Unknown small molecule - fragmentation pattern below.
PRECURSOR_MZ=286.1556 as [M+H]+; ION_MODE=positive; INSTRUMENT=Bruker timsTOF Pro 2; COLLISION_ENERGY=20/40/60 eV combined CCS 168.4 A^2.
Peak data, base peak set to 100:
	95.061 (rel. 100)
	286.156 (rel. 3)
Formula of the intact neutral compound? C16H19N3O2. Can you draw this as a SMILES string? Cn1cc(CN2CCC(C(=O)O)(c3ccccc3)C2)cn1.
